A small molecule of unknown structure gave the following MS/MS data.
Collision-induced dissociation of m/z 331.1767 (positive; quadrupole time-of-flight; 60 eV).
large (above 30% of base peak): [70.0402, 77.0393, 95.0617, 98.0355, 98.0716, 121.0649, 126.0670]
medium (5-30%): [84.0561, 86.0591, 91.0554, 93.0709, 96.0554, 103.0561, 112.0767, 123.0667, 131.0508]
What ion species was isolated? [M+H]+
What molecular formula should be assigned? C17H22N4O3
Which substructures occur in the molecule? amide, benzene ring, morpholine
Which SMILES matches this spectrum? CCn1cnnc1C1CN(C(=O)C(C)Oc2ccccc2)CCO1
